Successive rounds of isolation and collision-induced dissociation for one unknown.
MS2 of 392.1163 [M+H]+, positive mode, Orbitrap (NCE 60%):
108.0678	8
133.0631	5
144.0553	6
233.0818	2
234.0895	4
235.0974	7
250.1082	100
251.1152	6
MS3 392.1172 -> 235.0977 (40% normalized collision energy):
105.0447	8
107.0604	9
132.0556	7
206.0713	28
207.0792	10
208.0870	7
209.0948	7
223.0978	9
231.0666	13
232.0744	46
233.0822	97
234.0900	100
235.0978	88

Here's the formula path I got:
C20H18N5O2S+ -(C6H7NO2S)-> C14H11N4+
formula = C20H17N5O2S
smiles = Nc1ccc(Nc2nc3ccccc3nc2NS(=O)(=O)c2ccccc2)cc1
